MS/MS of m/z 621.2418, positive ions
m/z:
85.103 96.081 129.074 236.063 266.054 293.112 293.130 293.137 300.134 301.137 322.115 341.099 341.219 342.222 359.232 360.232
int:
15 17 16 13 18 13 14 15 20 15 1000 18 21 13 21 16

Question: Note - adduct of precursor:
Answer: [2M+Na]+
Question: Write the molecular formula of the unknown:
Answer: C16H17N3O3
Question: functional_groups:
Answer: carboxylic acid, amide, benzene ring, pyrrolidine, pyrazole
Question: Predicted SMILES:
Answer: Cc1cc(C(=O)N2CC(C(=O)O)C(c3ccccc3)C2)n[nH]1
Question: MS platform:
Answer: Bruker timsTOF Pro 2
Question: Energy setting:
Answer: 20/40/60 eV combined
Question: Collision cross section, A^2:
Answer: 254.3
